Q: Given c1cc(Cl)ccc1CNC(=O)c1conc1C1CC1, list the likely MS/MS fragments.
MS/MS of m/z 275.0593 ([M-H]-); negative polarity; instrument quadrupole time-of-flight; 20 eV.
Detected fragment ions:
MINOR (below 5%) | 164.0269
INTERMEDIATE (5-30%) | 138.0112 166.0061
DOMINANT (above 30% of base peak) | 208.0174
Collision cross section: 165.6
